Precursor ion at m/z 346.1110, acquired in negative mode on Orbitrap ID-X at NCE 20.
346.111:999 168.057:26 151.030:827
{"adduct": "[M-H]-", "formula": "C16H15F2N5O2", "smiles": "Cc1nc(N2CCN(c3nc4ccc(F)cc4o3)CC2)[nH]c(=O)c1F"}
